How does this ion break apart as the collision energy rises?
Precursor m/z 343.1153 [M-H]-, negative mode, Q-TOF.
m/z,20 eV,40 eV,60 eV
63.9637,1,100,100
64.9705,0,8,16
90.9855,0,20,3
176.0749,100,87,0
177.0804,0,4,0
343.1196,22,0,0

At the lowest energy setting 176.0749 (C7H14NO2S-) is the base peak; at the highest, 63.9637 (O2S-) is.
- Fragment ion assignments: 176.0749 C7H14NO2S-; 90.9855 C2H3O2S-; 64.9705 HO2S-; 63.9637 O2S-
- From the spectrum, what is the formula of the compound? C15H24N2O3S2
- Molecular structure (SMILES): C(c1cccs1)C(C)NC(=O)N1CCC(C)(C)S(=O)(=O)CC1
